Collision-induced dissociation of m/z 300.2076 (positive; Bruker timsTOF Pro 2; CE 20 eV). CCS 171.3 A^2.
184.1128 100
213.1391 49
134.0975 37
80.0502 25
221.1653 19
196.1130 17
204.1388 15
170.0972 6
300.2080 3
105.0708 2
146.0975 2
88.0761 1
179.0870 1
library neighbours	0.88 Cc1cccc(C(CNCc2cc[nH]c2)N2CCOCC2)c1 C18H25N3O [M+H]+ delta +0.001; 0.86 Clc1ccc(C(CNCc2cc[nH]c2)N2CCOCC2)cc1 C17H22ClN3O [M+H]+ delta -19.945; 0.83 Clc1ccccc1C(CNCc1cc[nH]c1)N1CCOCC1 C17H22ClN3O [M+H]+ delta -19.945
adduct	[M+H]+
candidate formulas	C10H27ClFN7 (+0.9 ppm), C18H25N3O (+1.9 ppm), C8H23F2N9O (+3.2 ppm), C8H26FN9S (-4.2 ppm); 11 CHNOPSFCl formulas within 10 ppm
formula	C18H25N3O
fragments	221.1653 C13H21N2O+; 213.1391 C14H17N2+; 204.1388 C13H18NO+; 196.1130 C14H14N+; 184.1128 C13H14N+; 170.0972 C12H12N+; 134.0975 C9H12N+; 80.0502 C5H6N+
smiles	Cc1ccc(C(CNCc2cc[nH]c2)N2CCOCC2)cc1
